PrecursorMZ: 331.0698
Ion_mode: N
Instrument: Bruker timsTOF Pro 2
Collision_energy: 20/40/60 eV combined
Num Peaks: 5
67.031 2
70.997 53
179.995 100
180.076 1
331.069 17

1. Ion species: [M-H]-
2. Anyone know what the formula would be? C15H16N4OS2
3. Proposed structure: Cc1nc(-c2ccsc2)sc1C(=O)NC(C)Cn1ccnc1
4. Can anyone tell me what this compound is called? N-[1-(1H-imidazol-1-yl)propan-2-yl]-4-methyl-2-(thiophen-3-yl)-1,3-thiazole-5-carboxamide
